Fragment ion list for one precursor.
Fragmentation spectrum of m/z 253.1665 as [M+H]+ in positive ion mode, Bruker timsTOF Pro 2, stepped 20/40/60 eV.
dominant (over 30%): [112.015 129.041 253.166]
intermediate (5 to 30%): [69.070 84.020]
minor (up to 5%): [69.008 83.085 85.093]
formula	C12H20N4O2
name	N-(cyclooctylmethyl)-5-oxo-2,5-dihydro-1H-1,2,4-triazole-3-carboxamide
smiles	O=C(NCC1CCCCCCC1)c1nc(=O)[nH][nH]1
